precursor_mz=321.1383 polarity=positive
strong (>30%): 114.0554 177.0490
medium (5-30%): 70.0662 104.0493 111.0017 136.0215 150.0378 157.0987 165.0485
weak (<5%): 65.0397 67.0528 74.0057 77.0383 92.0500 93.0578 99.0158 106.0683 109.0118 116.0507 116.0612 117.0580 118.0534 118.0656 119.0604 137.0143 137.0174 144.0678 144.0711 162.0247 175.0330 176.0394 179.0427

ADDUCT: [M+H]+
NEUTRAL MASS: 320.1307
FORMULA: C15H20N4O2S
PRECURSOR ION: C15H21N4O2S+
RDBE: 8
SMILES: CN(CCN1CCOC1=O)Cc1c(C2CC2)nc2sccn12
NAME: 3-{2-[({6-cyclopropylimidazo[2,1-b][1,3]thiazol-5-yl}methyl)(methyl)amino]ethyl}-1,3-oxazolidin-2-one
INSTRUMENT: Bruker timsTOF Pro 2
COLLISION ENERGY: 40 eV
CCS: 166.9
